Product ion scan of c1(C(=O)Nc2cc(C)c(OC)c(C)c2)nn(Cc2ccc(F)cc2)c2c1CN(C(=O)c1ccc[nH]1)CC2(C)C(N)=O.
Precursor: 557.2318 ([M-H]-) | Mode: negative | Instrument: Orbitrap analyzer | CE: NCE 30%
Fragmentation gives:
intense (over 30%): [514.224]
moderate (5 to 30%): [109.040 363.124 499.200]
faint (up to 5%): [41.998 66.034 135.068 421.203]
